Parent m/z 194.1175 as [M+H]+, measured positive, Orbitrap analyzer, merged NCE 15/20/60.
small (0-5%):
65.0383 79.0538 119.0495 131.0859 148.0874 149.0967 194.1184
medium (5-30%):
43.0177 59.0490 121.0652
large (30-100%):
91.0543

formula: C11H15NO2
smiles: c1ccc(C(N)(C(=O)O)C(C)C)cc1
